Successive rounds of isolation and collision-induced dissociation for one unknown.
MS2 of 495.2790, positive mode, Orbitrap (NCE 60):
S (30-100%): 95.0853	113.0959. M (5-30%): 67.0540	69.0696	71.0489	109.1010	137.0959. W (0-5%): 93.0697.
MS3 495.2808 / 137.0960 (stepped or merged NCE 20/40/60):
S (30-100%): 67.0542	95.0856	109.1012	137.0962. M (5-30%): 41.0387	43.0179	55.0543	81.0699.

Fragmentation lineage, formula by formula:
C23H43O11+, minus C14H30O10 gives C9H13O+
1. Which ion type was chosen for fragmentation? [M+H]+
2. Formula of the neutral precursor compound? C23H42O11
3. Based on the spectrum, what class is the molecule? Organooxygen compounds / Carbohydrates and carbohydrate conjugates
4. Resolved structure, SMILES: O1C(CO)C(O)C(O)C1OC(CC(O)CC(=O)OC(CC(O)CC(=O)O)C(C)CC)C(C)CC
